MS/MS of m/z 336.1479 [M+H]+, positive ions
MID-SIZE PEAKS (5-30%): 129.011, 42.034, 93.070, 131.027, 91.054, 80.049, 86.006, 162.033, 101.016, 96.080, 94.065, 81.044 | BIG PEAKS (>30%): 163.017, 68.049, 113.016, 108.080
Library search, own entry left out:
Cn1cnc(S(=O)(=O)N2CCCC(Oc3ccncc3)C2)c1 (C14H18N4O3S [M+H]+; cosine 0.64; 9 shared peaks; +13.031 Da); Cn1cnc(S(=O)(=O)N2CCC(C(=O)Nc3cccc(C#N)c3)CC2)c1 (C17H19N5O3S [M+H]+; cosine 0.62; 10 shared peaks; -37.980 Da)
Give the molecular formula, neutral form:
C15H21N5O2S
Composition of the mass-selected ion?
C15H22N5O2S+
Give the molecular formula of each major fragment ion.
162.033 C4H8N3O2S+, 129.011 C4H5N2OS+, 108.080 C7H10N+, 93.070 C7H9+, 91.054 C7H7+, 86.006 C3H4NS+, 80.049 C5H6N+, 68.049 C4H6N+
Q: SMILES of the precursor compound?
Cc1cnn(C2CC3CCC(C2)N3S(=O)(=O)c2cn(C)cn2)c1
MS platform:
Orbitrap ID-X
CE:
NCE 60
